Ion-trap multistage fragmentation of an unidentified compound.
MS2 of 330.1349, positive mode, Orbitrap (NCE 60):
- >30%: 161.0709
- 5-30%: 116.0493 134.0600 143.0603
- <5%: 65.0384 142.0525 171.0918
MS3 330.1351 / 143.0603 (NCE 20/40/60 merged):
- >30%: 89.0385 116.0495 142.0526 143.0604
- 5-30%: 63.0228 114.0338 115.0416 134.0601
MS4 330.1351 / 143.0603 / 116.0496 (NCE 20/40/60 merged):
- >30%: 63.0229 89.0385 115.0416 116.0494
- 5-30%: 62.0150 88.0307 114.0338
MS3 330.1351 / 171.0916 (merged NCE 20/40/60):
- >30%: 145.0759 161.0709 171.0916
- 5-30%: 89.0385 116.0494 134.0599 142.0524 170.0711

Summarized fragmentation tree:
C19H16N5O+, minus C10H9N3O gives C9H7N2+, minus CHN gives C8H6N+
ADDUCT	[M+H]+
FORMULA	C19H15N5O
SMILES	O=C(c1cc(-n2cccc2)ccn1)N1CCn2c1nc1ccccc12
